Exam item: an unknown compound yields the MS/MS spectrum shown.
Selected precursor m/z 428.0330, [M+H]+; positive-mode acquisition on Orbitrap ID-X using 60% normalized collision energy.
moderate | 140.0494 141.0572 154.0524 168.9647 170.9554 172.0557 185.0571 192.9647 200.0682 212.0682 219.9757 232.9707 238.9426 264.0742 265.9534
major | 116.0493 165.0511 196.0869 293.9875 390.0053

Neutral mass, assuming [M+H]+: 428.0330 - 1.0073 = 427.0257 Da.
Elemental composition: C16H13BrF3N5O, +0.4 ppm, RDBE 11.
Identify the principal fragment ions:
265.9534 C7H4BrF3N3+, loss of C9H10N2O
264.0742 C13H9F3N3+, loss of C3H5BrN2O
238.9426 C6H3BrF3N2+, loss of C10H11N3O
200.0682 C10H9F3N+, loss of C6H5BrN4O
185.0571 C10H8F3+, loss of C6H6BrN5O
165.0511 C10H7F2+, loss of C6H7BrFN5O
116.0493 C8H6N+, loss of C8H8BrF3N4O
Solution: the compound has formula C16H13BrF3N5O and SMILES N#CCNC(=O)c1nn2c(c1Br)NC(c1ccccc1)CC2C(F)(F)F.
Stereochemistry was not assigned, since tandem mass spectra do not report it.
